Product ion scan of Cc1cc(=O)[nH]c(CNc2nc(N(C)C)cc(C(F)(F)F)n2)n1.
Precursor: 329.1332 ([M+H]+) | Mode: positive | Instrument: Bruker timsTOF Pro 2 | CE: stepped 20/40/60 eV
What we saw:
**big peaks [> 30 %]** 219.0862 [C8H10F3N4+] 329.1342 [C13H16F3N6O+]
**mid-size peaks [5–30 %]** 161.0330 [C6H4F3N2+] 170.0531 190.0596 [C7H7F3N3+] 284.0762 [C11H9F3N5O+]
**small peaks [≤ 5 %]** 111.0559 [C5H7N2O+] 143.0423 163.0487 165.0672 175.0621 199.0799 207.0863 [C7H10F3N4+] 244.0677 246.0980 312.1078 [C13H13F3N5O+]
